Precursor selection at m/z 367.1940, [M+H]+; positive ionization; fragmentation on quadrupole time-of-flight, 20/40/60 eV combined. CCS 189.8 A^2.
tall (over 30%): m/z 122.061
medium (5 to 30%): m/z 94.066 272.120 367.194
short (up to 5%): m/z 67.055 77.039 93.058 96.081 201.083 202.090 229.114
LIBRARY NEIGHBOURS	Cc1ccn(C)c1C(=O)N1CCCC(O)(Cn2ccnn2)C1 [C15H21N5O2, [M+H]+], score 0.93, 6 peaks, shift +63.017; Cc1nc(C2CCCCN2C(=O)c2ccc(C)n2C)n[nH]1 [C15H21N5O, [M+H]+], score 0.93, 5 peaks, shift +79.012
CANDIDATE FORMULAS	C12H26N6O7 (+1.2 ppm), C21H23FN4O (+3.1 ppm), C17H29ClF2N2O2 (-5.0 ppm), C14H28FN4O4P (+9.6 ppm); 54 CHNOPSFCl formulas within 10 ppm
FORMULA	C21H23FN4O
FRAGMENTS	272.120 C15H15FN3O+, 122.061 C7H8NO+, 96.081 C6H10N+
SMILES	Cc1ccn(C)c1C(=O)N1CCCCC1c1nc(-c2cccc(F)c2)c[nH]1
